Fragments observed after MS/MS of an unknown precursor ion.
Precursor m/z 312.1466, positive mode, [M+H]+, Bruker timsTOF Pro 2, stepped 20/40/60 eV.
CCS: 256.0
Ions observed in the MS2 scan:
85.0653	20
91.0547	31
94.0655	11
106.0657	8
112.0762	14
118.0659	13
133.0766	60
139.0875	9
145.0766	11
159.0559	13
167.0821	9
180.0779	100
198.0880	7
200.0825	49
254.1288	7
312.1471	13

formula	C16H17N5O2
smiles	n1nn(CC2(C)COC2)cc1-c1nc(-c2ccc(C)cc2)no1
